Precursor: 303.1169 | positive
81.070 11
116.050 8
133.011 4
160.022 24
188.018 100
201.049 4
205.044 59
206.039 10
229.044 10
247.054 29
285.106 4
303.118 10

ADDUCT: [M+H]+
FORMULA: C16H18N2O2S
FRAGMENTS: 247.054 C12H11N2O2S+, 205.044 C10H9N2OS+, 188.018 C10H6NOS+
SMILES: CC1(C)CC(NC(=O)c2csc(-c3ccccc3)n2)CO1
INSTRUMENT: Bruker timsTOF Pro 2
COLLISION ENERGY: 20/40/60 eV combined
CCS: 172.5
